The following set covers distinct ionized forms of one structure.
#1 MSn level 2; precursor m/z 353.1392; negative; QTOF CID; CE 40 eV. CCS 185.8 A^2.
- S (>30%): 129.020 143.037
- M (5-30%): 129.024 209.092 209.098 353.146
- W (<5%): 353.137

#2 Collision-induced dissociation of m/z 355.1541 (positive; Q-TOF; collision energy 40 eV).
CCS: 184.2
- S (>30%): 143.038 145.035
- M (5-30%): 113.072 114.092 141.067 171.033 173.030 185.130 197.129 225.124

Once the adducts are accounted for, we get 354.1465 from 353.1392 as [M-H]-; 354.1468 from 355.1541 as [M+H]+.
Formula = C16H23ClN4O3
Fragments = from the [M-H]- precursor, 209.092 C10H13N2O3-; 129.024 C5H6ClN2-
Smiles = Cc1nn(CC(=O)NC2CCN(C3CCOCC3)C2=O)c(C)c1Cl
